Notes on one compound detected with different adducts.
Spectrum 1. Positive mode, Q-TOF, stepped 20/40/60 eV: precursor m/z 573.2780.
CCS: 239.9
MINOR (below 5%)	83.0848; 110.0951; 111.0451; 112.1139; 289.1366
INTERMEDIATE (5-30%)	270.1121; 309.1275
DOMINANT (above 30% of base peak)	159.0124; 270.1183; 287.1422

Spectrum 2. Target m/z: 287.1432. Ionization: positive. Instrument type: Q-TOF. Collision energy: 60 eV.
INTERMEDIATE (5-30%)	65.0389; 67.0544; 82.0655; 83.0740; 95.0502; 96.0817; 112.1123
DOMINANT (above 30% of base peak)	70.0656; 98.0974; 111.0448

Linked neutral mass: 286.1354 from 573.2780 as [2M+H]+, 286.1359 from 287.1432 as [M+H]+
1. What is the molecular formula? C13H22N2O3S
2. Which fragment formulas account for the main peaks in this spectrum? from the [M+H]+ precursor, 98.0974 C6H12N+; 96.0817 C6H10N+; 82.0655 C5H8N+; 70.0656 C4H8N+; 67.0544 C5H7+
3. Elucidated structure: Cc1cc(S(=O)(=O)N2CCCC(C)C2CN)c(C)o1
